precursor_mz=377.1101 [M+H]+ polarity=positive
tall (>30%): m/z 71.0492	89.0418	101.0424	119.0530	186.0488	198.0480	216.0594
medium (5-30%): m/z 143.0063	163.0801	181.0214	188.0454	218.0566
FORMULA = C16H22ClFN2O3S
GROUPS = alcohol; urea; thioether; benzene ring; aryl fluoride; aryl chloride
SMILES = CSCC(CCO)NC(=O)NC1CCOC1c1ccc(Cl)c(F)c1
NAME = rac-1-[(2R,3S)-2-(4-chloro-3-fluorophenyl)oxolan-3-yl]-3-[4-hydroxy-1-(methylsulfanyl)butan-2-yl]urea
INSTRUMENT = Bruker timsTOF Pro 2
COLLISION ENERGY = 40 eV
CCS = 180.1
